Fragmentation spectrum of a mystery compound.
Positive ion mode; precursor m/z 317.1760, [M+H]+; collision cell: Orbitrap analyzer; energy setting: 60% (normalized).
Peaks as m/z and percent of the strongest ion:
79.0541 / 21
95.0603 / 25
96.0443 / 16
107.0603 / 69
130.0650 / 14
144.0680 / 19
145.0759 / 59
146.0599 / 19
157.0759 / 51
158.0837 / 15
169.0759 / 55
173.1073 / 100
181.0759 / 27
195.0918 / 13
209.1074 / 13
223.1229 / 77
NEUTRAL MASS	316.1688
PRECURSOR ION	C20H21N4+
FRAGMENTS	223.1229 C15H15N2+; 181.0759 C12H9N2+; 173.1073 C11H13N2+; 169.0759 C11H9N2+; 157.0759 C10H9N2+; 145.0759 C9H9N2+; 107.0603 C6H7N2+; 95.0603 C5H7N2+
FORMULA	C20H20N4
RDBE	13
GROUPS	aniline nitrogen, benzene ring, pyridine, pyrrolidine
SMILES	c1cccc(N2CC3CCN(c4nccc5ccccc45)C3C2)n1
